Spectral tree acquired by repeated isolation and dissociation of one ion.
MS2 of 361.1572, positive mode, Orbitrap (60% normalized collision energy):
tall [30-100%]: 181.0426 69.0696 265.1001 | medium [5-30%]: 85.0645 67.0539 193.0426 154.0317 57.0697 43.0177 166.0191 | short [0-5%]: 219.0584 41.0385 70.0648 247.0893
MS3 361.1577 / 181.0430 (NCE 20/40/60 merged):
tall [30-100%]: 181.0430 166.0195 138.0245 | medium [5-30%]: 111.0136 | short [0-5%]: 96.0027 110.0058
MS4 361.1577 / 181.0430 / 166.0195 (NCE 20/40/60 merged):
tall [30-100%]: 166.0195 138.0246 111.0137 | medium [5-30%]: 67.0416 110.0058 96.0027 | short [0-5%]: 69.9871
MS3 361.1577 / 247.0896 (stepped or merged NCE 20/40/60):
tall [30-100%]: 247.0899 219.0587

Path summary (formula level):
C19H25N2O3S+, minus C11H16O2 gives C8H9N2OS+, minus CH3 gives C7H6N2OS+
C19H25N2O3S+, minus C6H10O2 gives C13H15N2OS+
adduct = [M+H]+
formula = C19H24N2O3S
smiles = s1c(N(CC2CCCO2)C(=O)C2CCCC2)nc2cc(OC)ccc12
